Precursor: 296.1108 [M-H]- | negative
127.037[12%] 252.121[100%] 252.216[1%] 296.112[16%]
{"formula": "C15H17F2NO3", "fragments": "252.121 C14H16F2NO-; 127.037 C7H5F2-", "smiles": "O=C(O)CC1CCCCN1C(=O)c1ccc(C(F)F)cc1", "instrument": "Bruker timsTOF Pro 2", "collision_energy": "20 eV", "ccs": "171.4"}
